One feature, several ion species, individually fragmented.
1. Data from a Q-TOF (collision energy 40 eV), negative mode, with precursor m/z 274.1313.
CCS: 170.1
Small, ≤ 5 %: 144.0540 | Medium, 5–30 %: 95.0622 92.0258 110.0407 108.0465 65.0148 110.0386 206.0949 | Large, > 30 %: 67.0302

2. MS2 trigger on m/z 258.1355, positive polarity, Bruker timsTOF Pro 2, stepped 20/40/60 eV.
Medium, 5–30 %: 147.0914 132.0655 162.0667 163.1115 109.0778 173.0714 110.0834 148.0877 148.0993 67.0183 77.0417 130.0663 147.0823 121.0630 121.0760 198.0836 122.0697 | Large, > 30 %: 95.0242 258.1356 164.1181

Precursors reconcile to 275.1386 from 274.1313 as [M-H]-; 275.1388 from 258.1355 as [M+H-H2O]+.
formula	C13H17N5O2
fragments	from the [M-H]- precursor, 108.0465 C6H6NO-; 95.0622 C5H7N2-; 92.0258 C4H2N3-; 67.0302 C3H3N2-; 65.0148 C3HN2-
smiles	Cc1nn(C)cc1C1OCCC1NC(=O)c1cc[nH]n1
